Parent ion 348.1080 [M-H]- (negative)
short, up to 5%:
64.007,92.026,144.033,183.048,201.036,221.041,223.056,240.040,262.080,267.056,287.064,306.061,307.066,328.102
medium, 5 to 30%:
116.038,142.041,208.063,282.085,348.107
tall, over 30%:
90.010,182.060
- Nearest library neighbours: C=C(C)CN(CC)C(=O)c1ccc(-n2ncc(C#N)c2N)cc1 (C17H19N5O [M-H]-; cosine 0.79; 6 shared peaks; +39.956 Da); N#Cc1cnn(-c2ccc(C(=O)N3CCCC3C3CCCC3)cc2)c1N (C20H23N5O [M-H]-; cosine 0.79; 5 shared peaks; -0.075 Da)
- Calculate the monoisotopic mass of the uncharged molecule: 349.1150
- Formulas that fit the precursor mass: C16H14F3N5O (+0.7 ppm), C14H19N7S2 (+2.7 ppm), C9H21ClFN5O6 (-3.3 ppm), C13H16ClN9O (-3.9 ppm), C13H23N3O4S2 (+6.5 ppm); 81 CHNOPSFCl formulas within 10 ppm
- Assigned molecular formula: C16H14F3N5O
- What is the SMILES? N#Cc1cnn(-c2ccc(C(=O)N(CC=C)CC(F)(F)F)cc2)c1N
- Instrument: Bruker timsTOF Pro 2
- Collision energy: 40 eV
- CCS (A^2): 179.6
